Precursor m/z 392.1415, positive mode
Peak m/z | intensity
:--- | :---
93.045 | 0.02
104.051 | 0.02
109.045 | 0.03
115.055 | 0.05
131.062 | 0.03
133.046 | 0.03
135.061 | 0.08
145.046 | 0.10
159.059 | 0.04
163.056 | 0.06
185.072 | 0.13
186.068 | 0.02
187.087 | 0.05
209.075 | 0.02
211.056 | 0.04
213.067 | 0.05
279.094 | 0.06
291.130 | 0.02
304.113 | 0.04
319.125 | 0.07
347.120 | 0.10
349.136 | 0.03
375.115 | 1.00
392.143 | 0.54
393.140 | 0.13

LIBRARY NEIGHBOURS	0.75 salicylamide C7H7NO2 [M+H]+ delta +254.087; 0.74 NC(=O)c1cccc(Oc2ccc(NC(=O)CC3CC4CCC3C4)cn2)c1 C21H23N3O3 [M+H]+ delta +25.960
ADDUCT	[M+H]+
FORMULA	C22H18FN3O3
NEUTRAL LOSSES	H3N (ammonia) to 375.115; CH3NO (formamide (or NH3 + CO)) to 347.120
SMILES	c1(F)ccc(C2CC2C(=O)Nc2ccc(Oc3cccc(C(N)=O)c3)nc2)cc1
INSTRUMENT	Bruker timsTOF Pro 2
COLLISION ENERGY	stepped 20/40/60 eV
CCS	209.7
